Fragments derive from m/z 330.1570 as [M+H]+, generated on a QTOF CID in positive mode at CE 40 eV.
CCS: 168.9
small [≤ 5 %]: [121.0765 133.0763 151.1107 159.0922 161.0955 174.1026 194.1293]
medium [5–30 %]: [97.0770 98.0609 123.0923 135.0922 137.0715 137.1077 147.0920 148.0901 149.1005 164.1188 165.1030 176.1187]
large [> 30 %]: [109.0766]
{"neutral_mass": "329.1488", "formula": "C16H19N5O3", "rdbe": "10", "groups": "secondary amine, furan, pyrazole", "smiles": "Cc1c(C2OCCC2NCc2nc(-c3ccco3)no2)cnn1C"}
